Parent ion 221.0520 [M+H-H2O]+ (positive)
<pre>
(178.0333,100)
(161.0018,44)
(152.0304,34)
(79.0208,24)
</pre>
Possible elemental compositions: C11H8F2N2O2 (-0.4 ppm), C16H11Cl (+1.5 ppm), C13H12ClFO (-3.3 ppm), C8H15ClN2O2S (+4.3 ppm), C14H7FN2O (+4.4 ppm); 10 CHNOPSFCl formulas within 5 ppm
Identify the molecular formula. C11H8F2N2O2
Annotate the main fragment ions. 178.0333 C9H4F2N2+
Give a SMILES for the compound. Cc1cc(C(=O)O)nn1-c1ccc(F)cc1F
Instrument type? Orbitrap ID-X
Energy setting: 45% (normalized)
